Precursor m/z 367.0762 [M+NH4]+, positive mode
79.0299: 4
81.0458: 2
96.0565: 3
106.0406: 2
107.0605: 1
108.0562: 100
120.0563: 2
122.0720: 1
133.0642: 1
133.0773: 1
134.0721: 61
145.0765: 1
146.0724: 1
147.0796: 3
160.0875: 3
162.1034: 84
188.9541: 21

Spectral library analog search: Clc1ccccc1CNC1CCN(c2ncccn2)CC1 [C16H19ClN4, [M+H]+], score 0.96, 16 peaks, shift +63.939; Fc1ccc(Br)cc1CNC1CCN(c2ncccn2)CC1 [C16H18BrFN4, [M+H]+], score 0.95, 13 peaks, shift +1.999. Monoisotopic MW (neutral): 349.0426. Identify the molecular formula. C15H16BrN3O2. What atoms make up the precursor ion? C15H20BrN4O2+. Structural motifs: amide; benzene ring; imidazole; aryl bromide. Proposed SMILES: Cc1c(Br)cccc1C(=O)NC1(c2ncc[nH]2)CCOC1. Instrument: Bruker timsTOF Pro 2. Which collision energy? 40 eV. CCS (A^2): 176.7.
